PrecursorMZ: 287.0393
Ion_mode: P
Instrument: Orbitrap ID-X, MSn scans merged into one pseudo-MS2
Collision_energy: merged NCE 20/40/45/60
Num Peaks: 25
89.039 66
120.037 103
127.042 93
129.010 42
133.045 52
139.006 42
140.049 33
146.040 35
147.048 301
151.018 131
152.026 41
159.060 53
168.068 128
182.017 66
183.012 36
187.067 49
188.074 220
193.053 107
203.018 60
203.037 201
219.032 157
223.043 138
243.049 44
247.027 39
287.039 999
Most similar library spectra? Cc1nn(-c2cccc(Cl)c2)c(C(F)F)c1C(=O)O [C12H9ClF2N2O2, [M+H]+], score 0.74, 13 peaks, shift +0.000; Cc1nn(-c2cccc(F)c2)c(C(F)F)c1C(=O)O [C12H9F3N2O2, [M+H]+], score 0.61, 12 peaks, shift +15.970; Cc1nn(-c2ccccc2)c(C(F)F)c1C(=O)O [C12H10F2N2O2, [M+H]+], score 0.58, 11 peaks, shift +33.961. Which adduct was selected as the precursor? [M+H]+. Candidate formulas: C12H9ClF2N2O2 (-0.1 ppm), C10H5F3N4O3 (+2.3 ppm), C14H13Cl2FO (-2.5 ppm), C12H14O4S2 (-4.6 ppm), C8H10N6O2S2 (+4.7 ppm); 26 CHNOPSFCl formulas within 5 ppm. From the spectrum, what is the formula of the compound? C12H9ClF2N2O2. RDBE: 8. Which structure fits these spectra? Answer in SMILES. Cc1nn(-c2ccccc2Cl)c(C(F)F)c1C(=O)O. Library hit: 1-(2-chlorophenyl)-5-(difluoromethyl)-3-methyl-1H-pyrazole-4-carboxylic acid.
